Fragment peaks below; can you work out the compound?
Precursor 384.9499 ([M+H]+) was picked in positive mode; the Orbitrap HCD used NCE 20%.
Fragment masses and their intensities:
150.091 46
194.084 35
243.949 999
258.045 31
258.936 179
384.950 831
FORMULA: C13H9IN2O2S
SMILES: O=S(=O)(c1ccccc1)n1c(I)cc2cccnc21
